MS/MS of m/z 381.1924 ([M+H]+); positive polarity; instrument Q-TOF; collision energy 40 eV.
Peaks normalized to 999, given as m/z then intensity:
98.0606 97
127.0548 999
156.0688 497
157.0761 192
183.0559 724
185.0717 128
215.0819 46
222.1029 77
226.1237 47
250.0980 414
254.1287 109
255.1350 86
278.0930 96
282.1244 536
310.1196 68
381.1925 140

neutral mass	380.1848
precursor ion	C21H25N4O3+
fragments	282.1244 C16H16N3O2+, 250.0980 C15H12N3O+, 183.0559 C11H7N2O+, 157.0761 C10H9N2+, 156.0688 C10H8N2+
formula	C21H24N4O3
rdbe	12
groups	amide, methoxy, benzene ring, pyrrolidine
smiles	COC1CC(C(=O)N2CCCC2)N(C(=O)c2cnnc(-c3ccccc3)c2)C1
